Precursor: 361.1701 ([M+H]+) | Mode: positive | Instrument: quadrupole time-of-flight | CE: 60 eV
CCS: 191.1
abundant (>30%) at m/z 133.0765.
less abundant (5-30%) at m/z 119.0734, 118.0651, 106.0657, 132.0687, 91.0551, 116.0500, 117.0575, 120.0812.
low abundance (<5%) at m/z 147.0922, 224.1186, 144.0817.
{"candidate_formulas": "C19H30Cl2O2 (+1.5 ppm), C18H24N4O2S (+2.3 ppm), C14H29FO7S (+2.8 ppm), C10H28N6O4S2 (+4.1 ppm); 73 CHNOPSFCl formulas within 10 ppm", "formula": "C18H24N4O2S", "smiles": "CCCN1Cc2cccc(NS(=O)(=O)c3ccc(N(C)C)nc3)c2C1", "name": "6-(dimethylamino)-N-(2-propyl-2,3-dihydro-1H-isoindol-4-yl)pyridine-3-sulfonamide"}
